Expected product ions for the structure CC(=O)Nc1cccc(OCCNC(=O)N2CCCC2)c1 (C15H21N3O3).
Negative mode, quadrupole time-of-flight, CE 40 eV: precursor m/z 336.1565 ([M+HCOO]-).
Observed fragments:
108.0454|24% <C6H6NO->;134.0241|12% <C7H4NO2->;150.0565|100% <C8H8NO2->;219.0767|22% <C11H11N2O3->
CCS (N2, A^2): 179.6
